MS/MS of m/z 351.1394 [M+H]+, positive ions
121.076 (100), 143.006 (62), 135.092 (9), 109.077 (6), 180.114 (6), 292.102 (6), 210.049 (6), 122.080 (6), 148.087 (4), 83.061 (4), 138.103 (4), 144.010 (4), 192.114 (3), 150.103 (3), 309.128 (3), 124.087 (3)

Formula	C17H20ClFN4O
Groups	amide; tertiary amine; benzene ring; pyrrolidine; imidazole; aryl fluoride; aryl chloride
Name	N-[(3S,4R)-1-[(4-chloro-2-fluorophenyl)methyl]-4-(1-methyl-1H-imidazol-2-yl)pyrrolidin-3-yl]acetamide
Smiles	CC(=O)NC1CN(Cc2ccc(Cl)cc2F)CC1c1nccn1C
Instrument	Bruker timsTOF Pro 2
Collision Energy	40 eV
Ccs	178.9
